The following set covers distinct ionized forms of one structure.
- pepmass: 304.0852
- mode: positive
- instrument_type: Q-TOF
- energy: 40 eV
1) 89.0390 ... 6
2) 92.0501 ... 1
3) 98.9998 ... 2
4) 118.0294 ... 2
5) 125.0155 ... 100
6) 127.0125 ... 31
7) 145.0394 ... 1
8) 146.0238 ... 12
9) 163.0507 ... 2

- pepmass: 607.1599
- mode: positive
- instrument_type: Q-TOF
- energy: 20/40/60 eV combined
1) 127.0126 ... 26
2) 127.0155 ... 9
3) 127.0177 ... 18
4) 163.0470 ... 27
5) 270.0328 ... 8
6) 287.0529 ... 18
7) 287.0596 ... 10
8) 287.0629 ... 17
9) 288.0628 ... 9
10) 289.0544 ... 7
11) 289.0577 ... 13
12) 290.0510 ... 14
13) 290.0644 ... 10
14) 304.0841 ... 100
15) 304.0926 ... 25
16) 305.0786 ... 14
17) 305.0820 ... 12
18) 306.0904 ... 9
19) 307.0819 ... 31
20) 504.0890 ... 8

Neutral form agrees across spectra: 303.0779 from 304.0852 as [M+H]+, 303.0763 from 607.1599 as [2M+H]+.
Question: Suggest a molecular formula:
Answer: C15H14ClN3O2
Question: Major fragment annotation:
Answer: from the [M+H]+ precursor, 146.0238 C8H4NO2+, 125.0155 C7H6Cl+, 89.0390 C7H5+
Question: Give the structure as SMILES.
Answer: N(C(N)=O)c1cccc(C(=O)NCc2cccc(Cl)c2)c1
Question: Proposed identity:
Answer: 3-(carbamoylamino)-N-[(3-chlorophenyl)methyl]benzamide
